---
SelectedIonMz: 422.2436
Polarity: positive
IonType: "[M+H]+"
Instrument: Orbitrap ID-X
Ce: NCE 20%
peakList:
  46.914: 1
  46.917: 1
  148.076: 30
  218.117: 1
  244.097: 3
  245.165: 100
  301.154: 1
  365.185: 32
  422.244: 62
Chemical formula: C25H31N3O3
Which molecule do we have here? N-CYCLOPROPYL-4-({1-[4-(DIMETHYLAMINO)BENZOYL]PIPERIDIN-3-YL}METHOXY)BENZAMIDE
Can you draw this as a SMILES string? O=C(c1ccc(N(C)C)cc1)N1CCCC(COc2ccc(C(=O)NC3CC3)cc2)C1
